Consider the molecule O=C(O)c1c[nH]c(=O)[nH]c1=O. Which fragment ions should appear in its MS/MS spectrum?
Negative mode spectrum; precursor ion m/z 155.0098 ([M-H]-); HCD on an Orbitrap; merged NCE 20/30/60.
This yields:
- large: 41.9981 [CNO-]; 155.0098 [C5H3N2O4-]; 68.0138
- medium: 111.0198 [C4H3N2O2-]
- small: 112.0038; 41.0029
